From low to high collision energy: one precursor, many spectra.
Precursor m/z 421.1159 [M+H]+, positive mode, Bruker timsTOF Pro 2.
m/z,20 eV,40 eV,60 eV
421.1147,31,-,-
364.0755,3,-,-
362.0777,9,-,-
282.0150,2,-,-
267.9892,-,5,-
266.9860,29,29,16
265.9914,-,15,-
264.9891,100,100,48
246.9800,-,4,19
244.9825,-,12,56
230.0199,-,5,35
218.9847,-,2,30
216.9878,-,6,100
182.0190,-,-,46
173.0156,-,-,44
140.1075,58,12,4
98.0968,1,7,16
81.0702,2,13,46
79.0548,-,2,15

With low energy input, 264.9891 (C13H7ClFOS+) is the prominent product ion; with high energy input, 216.9878 (C12H6ClS+) is.
formula: C21H22ClFN2O2S
name: 2-[(4-chlorophenyl)sulfanyl]-N-(4-acetamidocyclohexyl)-6-fluorobenzamide
smiles: CC(=O)NC1CCC(NC(=O)c2c(F)cccc2Sc2ccc(Cl)cc2)CC1
